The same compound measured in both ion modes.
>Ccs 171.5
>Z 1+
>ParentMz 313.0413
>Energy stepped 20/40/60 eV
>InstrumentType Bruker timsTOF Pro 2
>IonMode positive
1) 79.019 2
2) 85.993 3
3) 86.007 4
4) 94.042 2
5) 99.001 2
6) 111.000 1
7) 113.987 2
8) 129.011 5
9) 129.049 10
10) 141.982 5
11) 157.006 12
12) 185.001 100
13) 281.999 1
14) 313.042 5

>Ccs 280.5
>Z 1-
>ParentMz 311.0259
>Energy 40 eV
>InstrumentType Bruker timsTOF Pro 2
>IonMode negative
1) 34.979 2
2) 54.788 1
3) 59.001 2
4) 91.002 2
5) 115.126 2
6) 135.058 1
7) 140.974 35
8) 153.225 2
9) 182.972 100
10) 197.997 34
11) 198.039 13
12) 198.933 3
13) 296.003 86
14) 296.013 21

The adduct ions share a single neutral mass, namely 312.0340 from 313.0413 as [M+H]+, 312.0332 from 311.0259 as [M-H]-.
Which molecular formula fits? C13H13ClN2O3S. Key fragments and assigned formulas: from the [M-H]- precursor, 296.013 C13H11ClNO3S-; 296.003 C12H9ClN2O3S-; 197.997 C8H5ClNO3-; 140.974 C6H2ClO2-. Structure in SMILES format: c1csc(CN(C)C(=O)c2cc(Cl)c(O)c(OC)c2)n1. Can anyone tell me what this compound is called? 3-chloro-4-hydroxy-5-methoxy-N-methyl-N-[(1,3-thiazol-2-yl)methyl]benzamide.
